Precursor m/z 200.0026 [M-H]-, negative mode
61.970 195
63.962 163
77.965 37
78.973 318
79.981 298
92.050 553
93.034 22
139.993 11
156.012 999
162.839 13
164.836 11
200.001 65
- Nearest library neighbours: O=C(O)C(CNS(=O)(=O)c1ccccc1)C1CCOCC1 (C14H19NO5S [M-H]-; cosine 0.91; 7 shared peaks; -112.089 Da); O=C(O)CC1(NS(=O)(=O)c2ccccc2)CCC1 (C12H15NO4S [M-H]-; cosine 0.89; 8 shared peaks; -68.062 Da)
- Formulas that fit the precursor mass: C5HF2N5O2 (+0.2 ppm), C7H7NO4S (+1.5 ppm), C5H9F2NOS2 (+2.6 ppm); 6 CHNOPSFCl formulas within 5 ppm
- Based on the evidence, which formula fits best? C7H7NO4S
- Which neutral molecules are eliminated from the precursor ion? CO2 (carbon dioxide) to 156.012
- Name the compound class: Benzenesulfonamides
- Functional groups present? carboxylic acid, sulfonamide, benzene ring
- Annotated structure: NS(=O)(=O)c1ccc(C(=O)O)cc1
- Which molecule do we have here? 4-Sulfamoylbenzoic acid
- Instrument: Orbitrap ID-X, MSn scans merged into one pseudo-MS2
- Energy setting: merged NCE 20/30/40/60
